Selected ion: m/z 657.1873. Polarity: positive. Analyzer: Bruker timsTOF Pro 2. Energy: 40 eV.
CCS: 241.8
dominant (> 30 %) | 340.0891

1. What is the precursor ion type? [2M+Na]+
2. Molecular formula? C13H14F3N3O3
